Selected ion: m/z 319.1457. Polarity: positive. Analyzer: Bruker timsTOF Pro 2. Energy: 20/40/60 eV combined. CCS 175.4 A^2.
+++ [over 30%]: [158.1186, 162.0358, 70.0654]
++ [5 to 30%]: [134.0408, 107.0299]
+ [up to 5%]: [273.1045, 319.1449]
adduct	[M+H]+
candidate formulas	C17H19FN2O3 (+1.4 ppm), C14H20F2N2O4 (-2.2 ppm), C20H18N2O2 (+5.0 ppm), C8H24FN6O2PS (-5.9 ppm); 46 CHNOPSFCl formulas within 10 ppm
formula	C17H19FN2O3
precursor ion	C17H20FN2O3+
fragments	162.0358 C9H5FNO+; 158.1186 C8H16NO2+; 70.0654 C4H8N+
diagnostic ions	70.0654 = pyrrolinium (proline/pyrrolidine immonium)
groups	ester; amide; benzene ring; indole; pyrrolidine; aryl fluoride
smiles	CCOC(=O)CC1CCCN1C(=O)c1c[nH]c2cc(F)ccc12
name	ethyl 2-[1-(6-fluoro-1H-indole-3-carbonyl)pyrrolidin-2-yl]acetate
